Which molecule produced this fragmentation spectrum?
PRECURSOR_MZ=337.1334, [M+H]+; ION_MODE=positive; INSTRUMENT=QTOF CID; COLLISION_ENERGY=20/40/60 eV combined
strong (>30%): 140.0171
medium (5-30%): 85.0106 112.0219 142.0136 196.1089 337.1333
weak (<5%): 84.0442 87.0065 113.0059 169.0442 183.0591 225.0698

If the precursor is [M+H]+, then M = 337.1334 - 1.0073 = 336.1261 Da.
Accurate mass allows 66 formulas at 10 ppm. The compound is C15H20N4O3S (+1.5 ppm, 8 rings plus double bonds).
Fragment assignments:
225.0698 C10H13N2O2S+, loss of C5H8N2O
196.1089 C9H14N3O2+, loss of C6H7NOS
183.0591 C8H11N2OS+, loss of C7H10N2O2
140.0171 C6H6NOS+, loss of C9H15N3O2
112.0219 C5H6NS+, loss of C10H15N3O3
Rough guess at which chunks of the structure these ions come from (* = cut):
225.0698 *C1CN(C(=O)c2scnc2CC)CCO1
196.1089 *N1CCOC(c2nnc(C(C)C)o2)C1
140.0171 *C(=O)c1scnc1CC
112.0219 *c1scnc1CC
Formula C15H20N4O3S - structure CCc1ncsc1C(=O)N1CCOC(c2nnc(C(C)C)o2)C1.
